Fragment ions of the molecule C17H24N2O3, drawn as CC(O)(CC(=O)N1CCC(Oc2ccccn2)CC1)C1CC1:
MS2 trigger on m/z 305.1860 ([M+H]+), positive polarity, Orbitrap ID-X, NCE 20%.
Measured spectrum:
- high (> 30 %): 109.0648,192.1382,287.1756
- mid (5–30 %): 84.0807,96.0443,110.0600,150.0914,204.1019
